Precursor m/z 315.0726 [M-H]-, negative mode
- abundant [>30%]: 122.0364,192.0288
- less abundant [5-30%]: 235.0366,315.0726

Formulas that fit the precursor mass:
C9H21ClN4O2S2 (+1.4 ppm), C13H16O9 (+1.4 ppm), C15H13FN4OS (+1.5 ppm), C10H8F4N8 (-2.9 ppm), C13H18FN2O2PS (-3.8 ppm); 65 CHNOPSFCl formulas within 10 ppm
Identify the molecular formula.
C15H13FN4OS
Which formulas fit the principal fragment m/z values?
235.0366 C11H8FN2OS-, 192.0288 C10H7FNS-, 122.0364 C5H4N3O-
Does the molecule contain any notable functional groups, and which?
amide; benzene ring; pyrazole; thiazole; aryl fluoride
Compound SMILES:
c1c[nH]nc1CNC(=O)c1cnc(Cc2ccc(F)cc2)s1
MS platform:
Bruker timsTOF Pro 2
Energy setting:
20 eV
CCS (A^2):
177.7
